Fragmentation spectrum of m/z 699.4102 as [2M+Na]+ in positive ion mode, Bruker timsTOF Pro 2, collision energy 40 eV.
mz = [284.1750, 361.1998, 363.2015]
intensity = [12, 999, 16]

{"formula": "C20H26N4O", "precursor_ion": "C40H52N8NaO2+", "fragments": "361.1998 C20H26N4NaO+", "rdbe": "10", "smiles": "Cc1ccc2c(CC(=O)Nc3cc(CCC(C)C)nn3C)c[nH]c2c1"}
